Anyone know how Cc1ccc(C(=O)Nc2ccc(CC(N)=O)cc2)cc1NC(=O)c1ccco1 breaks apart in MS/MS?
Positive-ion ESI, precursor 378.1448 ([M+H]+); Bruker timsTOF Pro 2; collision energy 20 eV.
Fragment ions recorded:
strong (>30%): 228.067 333.123 378.147
medium (5-30%): 109.102 229.077 230.070 334.122 361.116
CCS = 206.8
